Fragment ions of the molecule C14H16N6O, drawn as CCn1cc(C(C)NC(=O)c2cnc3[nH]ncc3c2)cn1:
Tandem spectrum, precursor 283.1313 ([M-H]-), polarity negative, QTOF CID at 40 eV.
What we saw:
major [over 30%]: [117.0336 / 118.0413 [C6H4N3-] / 161.0469 [C7H5N4O-]]
moderate [5 to 30%]: [143.0369 [C7H3N4-] / 145.0281 / 187.0627 [C9H7N4O-] / 267.1006 [C13H11N6O-] / 283.1315 [C14H15N6O-]]
minor [up to 5%]: [89.0273 [C6H3N-] / 144.0579 / 212.0583]
